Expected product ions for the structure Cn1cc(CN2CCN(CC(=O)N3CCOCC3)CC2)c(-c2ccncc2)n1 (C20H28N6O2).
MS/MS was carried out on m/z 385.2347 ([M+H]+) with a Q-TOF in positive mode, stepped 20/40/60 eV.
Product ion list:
(104.0497, 0.03), (117.0590, 0.03), (131.0609, 0.06), (145.0768, 0.05), (156.0641, 0.04), (157.0642, 0.12), (171.0800, 0.05), (172.0879, 1.00), (212.1403, 0.08), (385.2360, 0.44)
